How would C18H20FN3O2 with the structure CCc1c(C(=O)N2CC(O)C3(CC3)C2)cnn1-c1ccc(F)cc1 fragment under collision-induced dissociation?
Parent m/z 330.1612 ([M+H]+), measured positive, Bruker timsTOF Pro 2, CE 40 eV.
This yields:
150.072 ... 56
174.059 ... 35
189.083 ... 26
202.054 ... 120
217.078 ... 1000
Ion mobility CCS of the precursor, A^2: 181.1
